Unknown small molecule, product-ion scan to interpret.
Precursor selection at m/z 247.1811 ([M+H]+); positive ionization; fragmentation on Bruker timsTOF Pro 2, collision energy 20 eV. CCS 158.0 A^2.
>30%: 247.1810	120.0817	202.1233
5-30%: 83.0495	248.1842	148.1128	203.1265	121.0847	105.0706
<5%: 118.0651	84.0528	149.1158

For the [M+H]+ case the neutral comes to 247.1811 - 1.0073 = 246.1738 Da.
5 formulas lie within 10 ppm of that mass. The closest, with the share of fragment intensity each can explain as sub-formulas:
C12H23FN2O2 -2.2 ppm, 36%
C15H22N2O +2.5 ppm, 83%
C8H19FN8 +8.7 ppm, 32%
Top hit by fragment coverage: C15H22N2O [+2.5 ppm, RDBE 6]
Assign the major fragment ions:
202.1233 C13H16NO+, loss of dimethylamine or ethylamine (C2H7N)
148.1128 C10H14N+, loss of C5H9NO
120.0817 C8H10N+, loss of C7H13NO
105.0706 C8H9+, loss of C7H14N2O
83.0495 C5H7O+, loss of C10H16N2
Fragment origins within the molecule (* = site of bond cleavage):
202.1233 *Cc1ccccc1CNC(=O)C1CC1C
148.1128 *Cc1ccccc1CN(C)C
105.0706 *Cc1ccccc1C*
83.0495 *C(=O)C1CC1C
Thus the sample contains N-({2-[(dimethylamino)methyl]phenyl}methyl)-2-methylcyclopropane-1-carboxamide (C15H22N2O), drawn as CC1CC1C(=O)NCc1ccccc1CN(C)C.
